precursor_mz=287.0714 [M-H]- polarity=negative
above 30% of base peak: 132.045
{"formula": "C14H13ClN4O", "rdbe": "10", "smiles": "COc1cc(Cl)cc(CNc2cnc3[nH]ncc3c2)c1", "instrument": "Bruker timsTOF Pro 2", "collision_energy": "40 eV", "ccs": "165.4"}
